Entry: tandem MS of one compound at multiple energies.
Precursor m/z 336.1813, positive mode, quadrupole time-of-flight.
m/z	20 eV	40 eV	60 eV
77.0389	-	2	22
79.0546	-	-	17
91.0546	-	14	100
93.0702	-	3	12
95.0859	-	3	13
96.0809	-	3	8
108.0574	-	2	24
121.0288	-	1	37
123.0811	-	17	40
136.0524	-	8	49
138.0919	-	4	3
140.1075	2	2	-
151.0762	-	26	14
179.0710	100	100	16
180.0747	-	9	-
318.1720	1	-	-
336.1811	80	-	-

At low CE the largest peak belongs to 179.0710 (C10H11O3+); by high CE, 91.0546 (C7H7+) is largest.
{"adduct": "[M+H]+", "formula": "C18H25NO5", "smiles": "COc1cc(C(=O)N2CCCC(CCC(=O)O)C2)cc(OC)c1C", "name": "3-[1-(3,5-dimethoxy-4-methylbenzoyl)piperidin-3-yl]propanoic acid"}
